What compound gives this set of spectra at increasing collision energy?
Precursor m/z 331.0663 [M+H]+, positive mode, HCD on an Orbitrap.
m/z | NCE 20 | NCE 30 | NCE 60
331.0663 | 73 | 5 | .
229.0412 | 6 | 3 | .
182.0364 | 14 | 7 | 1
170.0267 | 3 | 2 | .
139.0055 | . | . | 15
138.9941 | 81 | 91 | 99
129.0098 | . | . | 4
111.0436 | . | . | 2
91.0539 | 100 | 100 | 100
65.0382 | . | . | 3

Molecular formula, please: C17H15ClN2OS. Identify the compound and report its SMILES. O=C(c1ccccc1Cl)N1CCN=C1SCc1ccccc1.
